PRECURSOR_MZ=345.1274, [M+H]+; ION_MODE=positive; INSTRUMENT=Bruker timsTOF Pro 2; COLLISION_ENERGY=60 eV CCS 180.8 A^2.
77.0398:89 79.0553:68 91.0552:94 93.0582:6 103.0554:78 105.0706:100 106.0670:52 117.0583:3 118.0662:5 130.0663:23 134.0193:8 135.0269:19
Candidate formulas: C18H20N2O3S (+1.9 ppm), C17H22ClFO4 (+3.1 ppm), C21H16F4 (+3.8 ppm); 81 CHNOPSFCl formulas within 10 ppm. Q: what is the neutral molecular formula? C18H20N2O3S. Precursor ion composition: C18H21N2O3S+. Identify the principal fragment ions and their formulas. 105.0706 C8H9+, 103.0554 C8H7+, 91.0552 C7H7+, 79.0553 C6H7+, 77.0398 C6H5+. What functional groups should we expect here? lactam; sulfonamide; benzene ring. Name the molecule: 2-ethyl-N-(2-oxo-1-phenylpyrrolidin-3-yl)benzene-1-sulfonamide. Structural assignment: CCc1ccccc1S(=O)(=O)NC1CCN(c2ccccc2)C1=O.
